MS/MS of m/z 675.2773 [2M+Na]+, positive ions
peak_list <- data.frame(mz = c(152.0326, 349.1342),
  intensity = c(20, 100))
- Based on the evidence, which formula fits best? C16H20F2N2O3
- Main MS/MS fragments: 152.0326 C5H7NNaO3+
- Anyone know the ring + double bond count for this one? 7
- Anyone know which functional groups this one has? carboxylic acid, urea, benzene ring, piperidine, aryl fluoride
- Output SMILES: CC(CNC(=O)N1CCC(c2cccc(F)c2F)CC1)C(=O)O
- Which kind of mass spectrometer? Bruker timsTOF Pro 2
- CE: 20/40/60 eV combined
- CCS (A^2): 245.4
